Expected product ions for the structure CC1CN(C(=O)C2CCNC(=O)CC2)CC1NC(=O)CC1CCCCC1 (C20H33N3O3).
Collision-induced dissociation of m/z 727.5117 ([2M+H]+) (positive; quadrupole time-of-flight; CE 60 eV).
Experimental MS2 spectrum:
84.081 6
101.108 8
112.076 4
140.071 17
225.197 100
240.171 18
364.260 32
